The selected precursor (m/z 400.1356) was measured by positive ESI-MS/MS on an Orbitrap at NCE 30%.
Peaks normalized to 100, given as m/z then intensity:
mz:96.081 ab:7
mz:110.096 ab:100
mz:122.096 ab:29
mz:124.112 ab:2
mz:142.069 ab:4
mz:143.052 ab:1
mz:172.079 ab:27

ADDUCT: [M+H]+
FORMULA: C17H25N3O4S2
GROUPS: secondary amine, sulfonamide, benzene ring, pyrrolidine
SMILES: CCNS(=O)(=O)c1ccc(C(=O)N=S2(=O)CCCC3(CCCN3)C2)cc1
